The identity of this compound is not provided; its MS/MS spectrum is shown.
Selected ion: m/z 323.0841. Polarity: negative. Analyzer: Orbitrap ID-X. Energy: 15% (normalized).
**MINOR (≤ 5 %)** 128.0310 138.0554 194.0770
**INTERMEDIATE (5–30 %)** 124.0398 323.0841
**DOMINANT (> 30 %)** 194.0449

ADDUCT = [M-H]-
FORMULA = C15H14F2N2O4
SMILES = C(O)c1cc(=O)c(OC)cn1CC(=O)Nc1ccc(F)cc1F
